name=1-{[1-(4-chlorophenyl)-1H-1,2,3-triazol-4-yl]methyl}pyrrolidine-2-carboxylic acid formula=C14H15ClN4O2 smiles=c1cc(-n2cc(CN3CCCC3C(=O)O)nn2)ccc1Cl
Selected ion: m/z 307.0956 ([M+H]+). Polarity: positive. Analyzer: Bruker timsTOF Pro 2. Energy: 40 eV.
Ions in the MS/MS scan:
strong (30-100%): 128.0503 164.0272
medium (5-30%): 100.0762 [C5H10NO+] 101.0392 111.0001 [C6H4Cl+] 129.0576 130.0655 131.0730 138.0118
weak (0-5%): 70.0658 [C4H8N+] 98.0969 108.0818
